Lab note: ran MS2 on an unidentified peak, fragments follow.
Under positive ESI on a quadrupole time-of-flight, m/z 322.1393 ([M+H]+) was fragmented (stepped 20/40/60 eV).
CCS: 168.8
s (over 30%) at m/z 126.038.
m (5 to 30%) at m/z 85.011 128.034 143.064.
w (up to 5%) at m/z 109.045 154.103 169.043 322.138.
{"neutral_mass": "321.1311", "precursor_ion": "C16H21FN3OS+", "fragments": "169.043 C7H9N2OS+, 143.064 C6H11N2S+, 126.038 C6H8NS+, 109.045 C7H6F+", "formula": "C16H20FN3OS", "groups": "urea, benzene ring, thiazole, aryl fluoride", "smiles": "Cc1nc(C(C)NC(=O)NCCCc2cccc(F)c2)cs1"}
